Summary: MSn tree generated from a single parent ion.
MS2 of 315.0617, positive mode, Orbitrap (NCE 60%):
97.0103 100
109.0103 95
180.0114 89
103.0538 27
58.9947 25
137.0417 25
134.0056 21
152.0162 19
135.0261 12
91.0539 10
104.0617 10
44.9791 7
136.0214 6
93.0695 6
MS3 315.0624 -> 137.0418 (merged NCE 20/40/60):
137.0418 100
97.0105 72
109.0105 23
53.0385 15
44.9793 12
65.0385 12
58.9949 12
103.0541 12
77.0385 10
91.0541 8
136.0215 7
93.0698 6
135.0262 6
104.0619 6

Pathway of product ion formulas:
C16H15N2OS2+ -(C8H6N2OS)-> C8H9S+
{"adduct": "[M+H]+", "formula": "C16H14N2OS2", "smiles": "O=C(NCC1(c2ccsc2)CC1)c1nc2ccccc2s1"}
